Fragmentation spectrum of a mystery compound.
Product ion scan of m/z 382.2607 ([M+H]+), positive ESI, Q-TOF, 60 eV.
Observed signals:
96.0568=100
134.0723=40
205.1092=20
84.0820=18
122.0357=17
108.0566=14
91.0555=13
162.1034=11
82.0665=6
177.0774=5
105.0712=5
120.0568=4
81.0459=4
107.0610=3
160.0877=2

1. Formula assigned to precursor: C22H32N5O+
2. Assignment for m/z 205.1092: C10H13N4O+
3. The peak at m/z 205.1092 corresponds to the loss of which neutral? C12H19N
4. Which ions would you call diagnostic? 91.0555 = benzyl/tropylium, 84.0820 = tetrahydropyridinium (piperidine type)
5. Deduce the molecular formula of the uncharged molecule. C22H31N5O
6. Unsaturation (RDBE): 10
7. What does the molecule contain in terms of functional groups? aniline nitrogen, urea, benzene ring, piperidine
8. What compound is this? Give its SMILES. CC(C)C(CNC(=O)N1CCC(Nc2cccnn2)CC1)Cc1ccccc1
